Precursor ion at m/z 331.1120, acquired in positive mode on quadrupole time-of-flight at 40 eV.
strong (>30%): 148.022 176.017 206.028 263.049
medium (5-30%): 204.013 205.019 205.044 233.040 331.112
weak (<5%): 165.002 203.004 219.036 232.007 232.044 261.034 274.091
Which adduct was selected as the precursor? [M+H]+. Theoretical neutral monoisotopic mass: 330.1038. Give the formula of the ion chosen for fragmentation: C17H19N2O3S+. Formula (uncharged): C17H18N2O3S. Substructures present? amide; benzene ring; thiazole. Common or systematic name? 2-(1,3-dioxaindan-5-yl)-N-(1-cyclopropylethyl)-N-methyl-1,3-thiazole-5-carboxamide. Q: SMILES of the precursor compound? C(C)(C1CC1)N(C)C(=O)c1cnc(-c2ccc3c(c2)OCO3)s1.
